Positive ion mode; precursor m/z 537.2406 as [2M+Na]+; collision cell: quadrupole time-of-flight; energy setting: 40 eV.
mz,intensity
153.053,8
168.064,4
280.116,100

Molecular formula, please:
C12H19NO5
Major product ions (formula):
280.116 C12H19NNaO5+; 168.064 C8H10NO3+; 153.053 C6H10NaO3+
In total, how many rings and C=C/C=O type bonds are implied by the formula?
4
What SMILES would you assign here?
C1CN(C(=O)C2(C)CCCO2)CC(O)(C(=O)O)C1
